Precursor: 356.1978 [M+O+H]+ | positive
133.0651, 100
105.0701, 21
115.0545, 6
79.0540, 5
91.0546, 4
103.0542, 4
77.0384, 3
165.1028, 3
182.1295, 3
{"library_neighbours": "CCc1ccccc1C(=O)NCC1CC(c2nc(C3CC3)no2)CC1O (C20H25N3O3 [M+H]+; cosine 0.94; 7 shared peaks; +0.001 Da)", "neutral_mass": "339.1947", "candidate_formulas": "C20H25N3O2 (+2.7 ppm), C13H30FN5S2 (+8.7 ppm), C10H29N9S2 (-9.2 ppm); 29 CHNOPSFCl formulas within 10 ppm", "formula": "C20H25N3O2", "diagnostic_ions": "91.0546 = benzyl/tropylium, 77.0384 = phenyl", "smiles": "COc1cccc2c1C(C(=O)NCc1cnn(CC3CCC3)c1)CC2", "instrument": "Bruker timsTOF Pro 2", "collision_energy": "40 eV", "ccs": "188.2"}
